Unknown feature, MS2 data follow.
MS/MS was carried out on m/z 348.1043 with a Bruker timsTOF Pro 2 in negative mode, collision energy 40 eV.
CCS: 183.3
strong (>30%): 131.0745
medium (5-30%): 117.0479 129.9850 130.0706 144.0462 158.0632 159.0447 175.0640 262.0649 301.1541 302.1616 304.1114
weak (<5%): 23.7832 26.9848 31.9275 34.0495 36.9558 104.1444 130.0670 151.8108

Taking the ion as [M-H]-, the neutral mass is 348.1043 + 1.0073 = 349.1116 Da.
My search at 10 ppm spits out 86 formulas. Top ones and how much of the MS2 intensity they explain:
C13H18ClF2N5O2 -0.4 ppm, 78%
C14H16FN7OS -1.5 ppm, 81%
C16H19N3O4S +5.6 ppm, 83%
Since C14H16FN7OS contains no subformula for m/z 304.1114, and C16H19N3O4S yields C15H18N3O2S-, the latter is preferred.
Most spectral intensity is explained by C16H19N3O4S; it sits at +5.6 ppm with RDBE 9.
Formulas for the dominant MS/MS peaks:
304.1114 C15H18N3O2S-, loss of carbon dioxide (CO2)
262.0649 C12H12N3O2S-, loss of C4H6O2
175.0640 C10H9NO2-, loss of C6H9N2O2S
144.0462 C9H6NO-, loss of C7H12N2O3S
131.0745 C9H9N-, loss of C7H9N2O4S
129.9850 C3H2N2O2S-, loss of C13H16NO2
117.0479 C4H9N2S-, loss of C12H9NO4
Compound: CC(C)n1cnc(S(=O)(=O)N2CCCc3cc(C(=O)O)ccc32)c1; Formula: C16H19N3O4S
